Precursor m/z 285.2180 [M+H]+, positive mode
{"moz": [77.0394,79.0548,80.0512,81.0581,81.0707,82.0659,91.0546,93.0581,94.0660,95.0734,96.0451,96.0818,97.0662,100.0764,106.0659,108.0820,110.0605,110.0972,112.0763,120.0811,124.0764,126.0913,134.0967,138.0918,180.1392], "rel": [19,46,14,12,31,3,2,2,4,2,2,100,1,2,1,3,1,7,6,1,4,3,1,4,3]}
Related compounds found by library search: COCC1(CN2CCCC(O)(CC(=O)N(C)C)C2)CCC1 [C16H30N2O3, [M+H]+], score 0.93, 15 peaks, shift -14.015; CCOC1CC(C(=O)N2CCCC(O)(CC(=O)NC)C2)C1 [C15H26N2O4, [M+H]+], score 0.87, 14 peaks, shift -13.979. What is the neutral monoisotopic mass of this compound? 284.2100. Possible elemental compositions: C15H28N2O3 (+2.6 ppm), C13H25FN6 (-6.2 ppm), C15H28F4 (-7.0 ppm), C8H25FN8O2 (+8.0 ppm). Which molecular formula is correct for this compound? C15H28N2O3. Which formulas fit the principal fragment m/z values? 112.0763 C6H10NO+, 110.0972 C7H12N+, 96.0818 C6H10N+, 81.0707 C6H9+, 81.0581 C5H7N+, 80.0512 C5H6N+, 79.0548 C6H7+, 77.0394 C6H5+. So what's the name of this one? 2-(3-hydroxy-1-{[1-(methoxymethyl)cyclobutyl]methyl}piperidin-3-yl)-N-methylacetamide. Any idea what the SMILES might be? CNC(=O)CC1(O)CCCN(CC2(COC)CCC2)C1. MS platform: Bruker timsTOF Pro 2. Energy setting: 60 eV. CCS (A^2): 164.2.
